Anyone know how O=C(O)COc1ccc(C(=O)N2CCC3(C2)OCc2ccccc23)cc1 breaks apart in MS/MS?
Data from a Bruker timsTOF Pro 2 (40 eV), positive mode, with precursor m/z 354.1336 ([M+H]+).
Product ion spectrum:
93.0339;2.0 "C6H5O+"
121.0288;40.3 "C7H5O2+"
179.0344;100.0 "C9H7O4+"
